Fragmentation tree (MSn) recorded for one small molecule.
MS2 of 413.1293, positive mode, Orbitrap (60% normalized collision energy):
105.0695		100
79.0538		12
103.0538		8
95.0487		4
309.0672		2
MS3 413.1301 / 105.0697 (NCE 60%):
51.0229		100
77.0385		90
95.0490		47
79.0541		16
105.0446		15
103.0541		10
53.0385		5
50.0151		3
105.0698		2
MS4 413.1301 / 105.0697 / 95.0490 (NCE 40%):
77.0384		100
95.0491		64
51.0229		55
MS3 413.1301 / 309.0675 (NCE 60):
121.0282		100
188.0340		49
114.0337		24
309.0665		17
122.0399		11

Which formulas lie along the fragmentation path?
C25H18FN2O3+, minus C17H9FN2O3 gives C8H9+
C25H18FN2O3+, minus C8H8 gives C17H10FN2O3+
Which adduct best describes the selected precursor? [M+H]+. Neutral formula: C25H17FN2O3. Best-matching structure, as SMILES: O=c1c2ccccc2oc2nc(-c3ccccc3F)n(CCc3ccccc3)c(=O)c12.
